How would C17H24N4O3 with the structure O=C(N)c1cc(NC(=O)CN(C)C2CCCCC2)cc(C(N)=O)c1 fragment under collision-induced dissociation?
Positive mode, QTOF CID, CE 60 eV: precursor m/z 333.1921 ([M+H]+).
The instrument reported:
**SMALL** 106.0659 [C7H8N+] / 192.0761 [C9H10N3O2+]
**MEDIUM** 77.0391 [C6H5+] / 83.0859 [C6H11+] / 92.0502 [C6H6N+] / 107.0608 [C6H7N2+] / 108.0448 [C6H6NO+] / 120.0440 [C7H6NO+] / 126.1279 [C8H16N+] / 135.0557 [C7H7N2O+] / 163.0499 [C8H7N2O2+] / 180.0758 [C8H10N3O2+]
**LARGE** 94.0657 [C6H8N+] / 137.0716 [C7H9N2O+]
CCS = 186.6
